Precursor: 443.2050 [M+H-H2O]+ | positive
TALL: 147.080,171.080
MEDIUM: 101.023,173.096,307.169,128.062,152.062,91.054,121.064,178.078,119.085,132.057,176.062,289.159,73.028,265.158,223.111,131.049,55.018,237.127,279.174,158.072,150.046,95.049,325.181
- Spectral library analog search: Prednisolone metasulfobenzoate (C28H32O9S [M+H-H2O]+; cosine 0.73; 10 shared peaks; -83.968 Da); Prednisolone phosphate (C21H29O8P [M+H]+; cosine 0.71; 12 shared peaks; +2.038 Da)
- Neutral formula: C25H32O8
- Fragment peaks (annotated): 307.169 C21H23O2+, 173.096 C12H13O+, 171.080 C12H11O+, 152.062 C12H8+, 147.080 C10H11O+, 128.062 C10H8+, 101.023 C4H5O3+, 91.054 C7H7+
- Which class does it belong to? Steroids and steroid derivatives / Pregnane steroids
- Which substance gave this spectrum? Prednisolone hemisuccinate
- Suggested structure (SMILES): CC12C=CC(=O)C=C1CCC1C2C(O)CC2(C)C1CCC2(O)C(=O)COC(=O)CCC(=O)O
- Instrument: Orbitrap ID-X, MSn scans merged into one pseudo-MS2
- Collision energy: stepped or merged NCE 20/30/40/60
